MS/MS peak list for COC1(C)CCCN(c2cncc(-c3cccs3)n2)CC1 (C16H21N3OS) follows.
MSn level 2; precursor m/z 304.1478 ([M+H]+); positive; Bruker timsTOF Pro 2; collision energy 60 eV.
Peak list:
s [above 30% of base peak]: m/z 163.0333 [C8H7N2S+] 136.0223 134.0067 123.0144 110.0069 109.0112
m [5-30%]: m/z 161.0181 [C8H5N2S+] 97.0111
CCS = 172.1
